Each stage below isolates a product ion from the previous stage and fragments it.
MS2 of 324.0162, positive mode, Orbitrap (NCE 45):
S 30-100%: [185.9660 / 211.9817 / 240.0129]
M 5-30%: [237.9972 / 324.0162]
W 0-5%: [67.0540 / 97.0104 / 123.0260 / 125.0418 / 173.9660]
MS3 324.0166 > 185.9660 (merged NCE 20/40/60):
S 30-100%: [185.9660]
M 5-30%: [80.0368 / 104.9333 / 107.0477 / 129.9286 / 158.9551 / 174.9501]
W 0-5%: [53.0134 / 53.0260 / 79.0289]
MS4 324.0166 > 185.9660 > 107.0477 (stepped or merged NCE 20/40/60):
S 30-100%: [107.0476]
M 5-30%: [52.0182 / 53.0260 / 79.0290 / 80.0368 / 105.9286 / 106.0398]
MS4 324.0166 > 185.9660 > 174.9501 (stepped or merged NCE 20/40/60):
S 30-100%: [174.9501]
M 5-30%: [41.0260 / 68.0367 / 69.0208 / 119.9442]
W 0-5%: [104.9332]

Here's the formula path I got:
C13H15BrN3S+ -(C8H10S)-> C5H5BrN3+ -(Br)-> C5H5N3+
- Which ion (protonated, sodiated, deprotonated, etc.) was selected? [M+H]+
- What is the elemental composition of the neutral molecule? C13H14BrN3S
- Assigned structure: Brc1cnc(N2CCC(c3ccsc3)CC2)nc1
